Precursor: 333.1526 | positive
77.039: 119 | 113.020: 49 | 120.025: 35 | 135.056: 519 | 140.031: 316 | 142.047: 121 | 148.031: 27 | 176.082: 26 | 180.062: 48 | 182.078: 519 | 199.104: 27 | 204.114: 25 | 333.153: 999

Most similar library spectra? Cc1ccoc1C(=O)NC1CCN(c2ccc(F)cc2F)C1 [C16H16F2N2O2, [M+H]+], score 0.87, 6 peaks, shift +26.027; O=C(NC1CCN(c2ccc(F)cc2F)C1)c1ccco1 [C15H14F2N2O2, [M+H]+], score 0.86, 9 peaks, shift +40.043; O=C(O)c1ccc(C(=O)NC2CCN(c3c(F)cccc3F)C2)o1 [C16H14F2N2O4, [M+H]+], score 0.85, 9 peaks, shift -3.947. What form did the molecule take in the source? [M+H]+. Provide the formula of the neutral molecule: C17H18F2N4O. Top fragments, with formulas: 182.078 C10H10F2N+, 142.047 C7H6F2N+, 140.031 C7H4F2N+, 135.056 C7H7N2O+, 113.020 C6H3F2+. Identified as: 5-cyclopropyl-N-[1-(2,4-difluorophenyl)pyrrolidin-3-yl]-1H-pyrazole-3-carboxamide. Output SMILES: c1(C2CC2)cc(C(=O)NC2CCN(c3ccc(F)cc3F)C2)n[nH]1. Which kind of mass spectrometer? Bruker timsTOF Pro 2. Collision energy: stepped 20/40/60 eV. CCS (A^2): 179.4.
